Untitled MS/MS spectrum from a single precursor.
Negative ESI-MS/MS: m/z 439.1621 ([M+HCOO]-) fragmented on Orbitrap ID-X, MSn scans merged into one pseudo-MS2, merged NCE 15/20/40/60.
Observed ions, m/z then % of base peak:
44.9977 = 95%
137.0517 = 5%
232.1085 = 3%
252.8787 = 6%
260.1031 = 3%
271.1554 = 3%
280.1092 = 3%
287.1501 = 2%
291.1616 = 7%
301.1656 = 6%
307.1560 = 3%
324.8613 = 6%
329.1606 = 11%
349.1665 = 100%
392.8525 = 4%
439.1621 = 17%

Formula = C18H23FN4O5
Name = Eperezolid
Smiles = CC(=O)NCC1CN(c2ccc(N3CCN(C(=O)CO)CC3)c(F)c2)C(=O)O1
